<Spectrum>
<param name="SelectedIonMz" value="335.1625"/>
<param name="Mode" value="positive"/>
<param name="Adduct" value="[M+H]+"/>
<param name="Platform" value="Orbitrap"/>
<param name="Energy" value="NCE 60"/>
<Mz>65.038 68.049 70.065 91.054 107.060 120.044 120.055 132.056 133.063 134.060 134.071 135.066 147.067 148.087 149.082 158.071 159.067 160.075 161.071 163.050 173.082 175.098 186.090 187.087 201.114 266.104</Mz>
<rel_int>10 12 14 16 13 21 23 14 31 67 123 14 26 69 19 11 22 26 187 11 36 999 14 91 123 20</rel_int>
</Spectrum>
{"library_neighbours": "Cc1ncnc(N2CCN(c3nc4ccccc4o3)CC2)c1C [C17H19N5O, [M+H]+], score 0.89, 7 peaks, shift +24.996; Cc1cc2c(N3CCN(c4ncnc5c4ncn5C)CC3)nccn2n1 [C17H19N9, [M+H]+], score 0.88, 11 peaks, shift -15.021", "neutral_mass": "334.1542", "candidate_formulas": "C15H27FN2OS2 (+1.0 ppm), C17H22F4O2 (-1.1 ppm), C10H20ClFN10 (+2.2 ppm), C18H18N6O (+3.0 ppm), C12H20F2N6O3 (-3.8 ppm); 24 CHNOPSFCl formulas within 5 ppm", "formula": "C18H18N6O", "fragments": "201.114 C11H13N4+, 187.087 C11H11N2O+, 175.098 C9H11N4+, 173.082 C9H9N4+, 161.071 C9H9N2O+, 148.087 C8H10N3+, 134.071 C7H8N3+, 133.063 C7H7N3+", "smiles": "Cn1c(N2CCN(c3nc4ccccc4o3)CC2)nc2cccnc21"}
